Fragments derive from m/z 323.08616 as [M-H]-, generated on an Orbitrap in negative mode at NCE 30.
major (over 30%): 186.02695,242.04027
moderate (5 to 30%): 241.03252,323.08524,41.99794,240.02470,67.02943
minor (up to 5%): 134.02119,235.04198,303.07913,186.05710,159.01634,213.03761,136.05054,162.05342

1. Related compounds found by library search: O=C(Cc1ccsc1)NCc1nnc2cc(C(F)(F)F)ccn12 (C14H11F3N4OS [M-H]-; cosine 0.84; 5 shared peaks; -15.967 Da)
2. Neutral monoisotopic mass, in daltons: 324.0946
3. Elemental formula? C13H11F3N6O
4. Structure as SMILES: c12cc(C(F)(F)F)ccn1c(CNC(=O)Cn1ccnc1)nn2
